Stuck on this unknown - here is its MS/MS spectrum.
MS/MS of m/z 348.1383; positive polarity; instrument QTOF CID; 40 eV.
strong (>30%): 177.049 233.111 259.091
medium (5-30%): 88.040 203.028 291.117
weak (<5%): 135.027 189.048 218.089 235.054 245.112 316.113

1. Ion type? [M+H]+
2. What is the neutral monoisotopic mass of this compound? 347.1304
3. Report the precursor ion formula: C17H22N3O3S+
4. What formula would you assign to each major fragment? 259.091 C14H15N2OS+, 233.111 C13H17N2S+, 177.049 C9H9N2S+
5. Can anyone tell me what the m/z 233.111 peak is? C13H17N2S+
6. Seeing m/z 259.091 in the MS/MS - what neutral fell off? C3H7NO2
7. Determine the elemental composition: C17H21N3O3S
8. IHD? 9
9. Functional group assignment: amide, methoxy, carbamate, benzene ring, thiazole
10. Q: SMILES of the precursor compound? COC(=O)NCC(=O)Nc1nc(-c2ccc(C(C)(C)C)cc2)cs1
